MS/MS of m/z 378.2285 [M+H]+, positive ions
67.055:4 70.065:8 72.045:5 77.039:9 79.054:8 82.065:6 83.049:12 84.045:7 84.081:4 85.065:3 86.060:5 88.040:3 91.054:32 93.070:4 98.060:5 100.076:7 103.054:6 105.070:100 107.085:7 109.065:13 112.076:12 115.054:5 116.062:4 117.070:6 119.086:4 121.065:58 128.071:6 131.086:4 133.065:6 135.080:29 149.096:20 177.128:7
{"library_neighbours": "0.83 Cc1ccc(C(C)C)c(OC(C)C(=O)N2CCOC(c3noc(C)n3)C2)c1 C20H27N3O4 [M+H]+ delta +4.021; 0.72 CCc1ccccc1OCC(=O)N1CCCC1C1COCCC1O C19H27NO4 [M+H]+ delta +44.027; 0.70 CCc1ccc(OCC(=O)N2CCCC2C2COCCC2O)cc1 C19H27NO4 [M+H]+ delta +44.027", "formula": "C21H31NO5", "fragments": "135.080 C9H11O+, 105.070 C8H9+, 91.054 C7H7+", "smiles": "Cc1ccc(C(C)C)c(OC(C)C(=O)N(CCC(=O)O)C2CCOCC2)c1", "instrument": "Bruker timsTOF Pro 2", "collision_energy": "60 eV", "ccs": "191.3"}
